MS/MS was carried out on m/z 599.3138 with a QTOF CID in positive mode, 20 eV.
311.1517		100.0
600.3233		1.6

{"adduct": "[2M+Na]+", "formula": "C12H24N4O2S"}
